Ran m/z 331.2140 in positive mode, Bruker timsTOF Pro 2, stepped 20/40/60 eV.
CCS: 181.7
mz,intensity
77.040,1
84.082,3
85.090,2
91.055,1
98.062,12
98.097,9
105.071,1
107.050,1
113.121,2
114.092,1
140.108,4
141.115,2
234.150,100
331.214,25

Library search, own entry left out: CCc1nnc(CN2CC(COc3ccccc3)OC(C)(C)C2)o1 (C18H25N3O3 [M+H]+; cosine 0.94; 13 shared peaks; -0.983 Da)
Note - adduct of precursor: [M+H]+
Which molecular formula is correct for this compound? C18H26N4O2
What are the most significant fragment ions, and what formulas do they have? 234.150 C14H20NO2+; 140.108 C8H14NO+; 98.097 C6H12N+; 84.082 C5H10N+
Report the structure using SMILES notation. Cc1nnc(CN2CC(COc3ccccc3)OC(C)(C)C2)n1C
